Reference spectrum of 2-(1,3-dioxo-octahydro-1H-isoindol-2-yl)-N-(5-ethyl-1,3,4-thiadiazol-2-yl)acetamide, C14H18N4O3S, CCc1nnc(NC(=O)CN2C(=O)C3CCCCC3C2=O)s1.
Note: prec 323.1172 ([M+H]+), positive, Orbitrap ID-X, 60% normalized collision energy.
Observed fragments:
{81.070, 100} (C6H9+) | {130.043, 92} (C4H8N3S+) | {95.049, 69} (C6H7O+) | {95.085, 54} (C7H11+) | {75.001, 35} | {110.096, 33} (C7H12N+) | {109.065, 25} (C7H9O+) | {93.070, 24} (C7H9+)
